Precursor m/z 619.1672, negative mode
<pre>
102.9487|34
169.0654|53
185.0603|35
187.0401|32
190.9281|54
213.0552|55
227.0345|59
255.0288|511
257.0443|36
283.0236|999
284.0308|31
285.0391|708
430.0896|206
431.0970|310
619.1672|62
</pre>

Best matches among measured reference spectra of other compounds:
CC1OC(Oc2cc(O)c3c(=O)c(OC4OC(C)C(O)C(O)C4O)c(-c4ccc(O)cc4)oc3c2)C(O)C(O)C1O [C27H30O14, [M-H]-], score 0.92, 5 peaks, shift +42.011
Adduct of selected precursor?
[M-H]-
Composition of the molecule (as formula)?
C29H32O15
For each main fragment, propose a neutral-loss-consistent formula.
285.0391 C15H9O6-; 283.0236 C15H7O6-; 255.0288 C14H7O5-
If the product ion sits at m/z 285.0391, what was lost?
C14H22O9
Can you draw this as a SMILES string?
C1(C)OC(Oc2c(-c3ccc(O)cc3)oc3cc(OC4OC(C)C(O)C(O)C4O)cc(O)c3c2=O)C(O)C(O)C1OC(C)=O
Organisms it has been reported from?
Epimedium sutchuenense, Dryopteris crassirhizoma
MS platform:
Orbitrap ID-X
Which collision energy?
stepped or merged NCE 20/30/60
